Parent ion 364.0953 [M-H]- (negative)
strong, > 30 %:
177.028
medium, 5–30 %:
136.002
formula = C14H18F3N3O3S
smiles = O=C(CS(=O)Cc1nc(O)cc(C(F)(F)F)n1)NC1CCCCC1
instrument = Bruker timsTOF Pro 2
collision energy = 40 eV
ccs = 177.9
